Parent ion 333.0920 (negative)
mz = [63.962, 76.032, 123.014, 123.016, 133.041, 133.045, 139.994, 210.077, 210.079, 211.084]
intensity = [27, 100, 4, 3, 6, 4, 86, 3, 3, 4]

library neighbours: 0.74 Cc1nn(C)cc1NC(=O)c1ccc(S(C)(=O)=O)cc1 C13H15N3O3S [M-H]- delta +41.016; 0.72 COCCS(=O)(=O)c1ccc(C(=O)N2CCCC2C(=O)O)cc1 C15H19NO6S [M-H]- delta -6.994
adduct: [M-H]-
formula: C16H18N2O4S
smiles: COCCS(=O)(=O)c1ccc(C(=O)Nc2cccc(C)n2)cc1
instrument: Bruker timsTOF Pro 2
collision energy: 60 eV
ccs: 185.4
